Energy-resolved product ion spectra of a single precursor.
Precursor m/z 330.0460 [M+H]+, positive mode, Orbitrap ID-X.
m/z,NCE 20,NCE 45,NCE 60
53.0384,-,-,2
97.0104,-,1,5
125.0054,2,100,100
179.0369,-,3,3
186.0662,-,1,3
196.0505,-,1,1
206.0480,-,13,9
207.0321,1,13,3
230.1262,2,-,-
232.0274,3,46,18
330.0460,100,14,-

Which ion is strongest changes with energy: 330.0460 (C16H13ClN3OS+) at the low end, 125.0054 (C6H5OS+) at the high end.
Q: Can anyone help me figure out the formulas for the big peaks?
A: 232.0274 C11H7ClN3O+, 206.0480 C10H9ClN3+, 125.0054 C6H5OS+
Q: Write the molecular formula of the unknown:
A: C16H12ClN3OS
Q: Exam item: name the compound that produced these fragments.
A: N-[2-(4-chlorophenyl)pyrimidin-5-yl]-3-methylthiophene-2-carboxamide
Q: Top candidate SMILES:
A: c1nc(-c2ccc(Cl)cc2)ncc1NC(=O)c1sccc1C
